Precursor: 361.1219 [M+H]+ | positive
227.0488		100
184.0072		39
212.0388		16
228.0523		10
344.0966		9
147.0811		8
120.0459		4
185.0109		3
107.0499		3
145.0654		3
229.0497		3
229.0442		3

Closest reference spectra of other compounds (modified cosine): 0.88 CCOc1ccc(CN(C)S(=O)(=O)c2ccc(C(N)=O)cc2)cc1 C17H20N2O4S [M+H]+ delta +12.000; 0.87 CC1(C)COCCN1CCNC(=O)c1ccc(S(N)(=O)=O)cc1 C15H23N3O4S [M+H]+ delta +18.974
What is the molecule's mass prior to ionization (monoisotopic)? 360.1144
Candidate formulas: C18H20N2O4S (+0.7 ppm), C17H22ClFO5 (+1.8 ppm), C12H22F2N2O6S (-5.7 ppm); 105 CHNOPSFCl formulas within 10 ppm
Formula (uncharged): C18H20N2O4S
Major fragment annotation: 344.0966 C18H18NO4S+, 227.0488 C9H11N2O3S+, 212.0388 C9H10NO3S+, 184.0072 C7H6NO3S+, 147.0811 C10H11O+
Annotated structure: C=CCOc1ccc(CN(C)S(=O)(=O)c2ccc(C(N)=O)cc2)cc1
Which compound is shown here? 4-[methyl({[4-(prop-2-en-1-yloxy)phenyl]methyl})sulfamoyl]benzamide
Instrument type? Bruker timsTOF Pro 2
Collision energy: 20 eV
Collision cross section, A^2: 176.9
